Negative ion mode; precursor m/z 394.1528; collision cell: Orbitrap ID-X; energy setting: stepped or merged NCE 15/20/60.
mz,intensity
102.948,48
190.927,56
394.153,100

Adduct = [M+Cl]-
Formula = C19H25N3O4
Precursor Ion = C19H25ClN3O4-
